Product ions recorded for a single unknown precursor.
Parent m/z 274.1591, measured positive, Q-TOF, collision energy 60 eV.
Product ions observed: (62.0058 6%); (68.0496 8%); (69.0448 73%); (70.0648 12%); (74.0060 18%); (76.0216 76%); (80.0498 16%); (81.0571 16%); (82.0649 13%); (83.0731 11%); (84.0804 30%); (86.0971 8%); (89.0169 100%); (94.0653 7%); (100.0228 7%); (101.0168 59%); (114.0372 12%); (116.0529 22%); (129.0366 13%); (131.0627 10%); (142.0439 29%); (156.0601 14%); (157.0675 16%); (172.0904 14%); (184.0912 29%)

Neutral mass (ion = [M+H]+): 274.1591 - 1.0073 = 273.1518 Da.
Mass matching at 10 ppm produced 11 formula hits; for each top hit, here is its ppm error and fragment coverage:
C20H19N +0.3 ppm, 18%
C10H17F2N7 +1.7 ppm, 30%
C12H23N3O2S +2.7 ppm, 96%
C14H24ClNO2 +8.3 ppm, 20%
C13H24NO3P +8.9 ppm, 20%
C12H23N3O2S explains m/z 172.0904 as C7H14N3S+, a fragment for which C10H17F2N7 has no subformula.
Top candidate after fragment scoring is C12H23N3O2S at +2.7 ppm with RDBE 3.
Fragment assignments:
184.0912 C8H14N3S+, loss of C4H10O2
172.0904 C7H14N3S+, loss of C5H10O2
156.0601 C6H10N3S+, loss of C6H14O2
84.0804 C5H10N+, loss of C7H14N2O2S
82.0649 C5H8N+, loss of C7H16N2O2S
81.0571 C5H7N+, loss of C7H17N2O2S
80.0498 C5H6N+, loss of C7H18N2O2S
Explained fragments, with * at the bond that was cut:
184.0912 *CN(C)c1nc(C(C)(C)C)ns1
172.0904 *N(C)c1nc(C(C)(C)C)ns1
Note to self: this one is CN(CC(C)(CO)CO)c1nc(C(C)(C)C)ns1, C12H23N3O2S.
